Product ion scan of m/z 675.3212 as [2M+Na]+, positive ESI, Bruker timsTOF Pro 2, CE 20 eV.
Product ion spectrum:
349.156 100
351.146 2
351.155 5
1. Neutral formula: C16H26N2O3S
2. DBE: 5
